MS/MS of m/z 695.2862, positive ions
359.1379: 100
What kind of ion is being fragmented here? [2M+Na]+. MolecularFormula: C20H20N2O3. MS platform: Bruker timsTOF Pro 2. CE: 40 eV. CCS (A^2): 258.5.
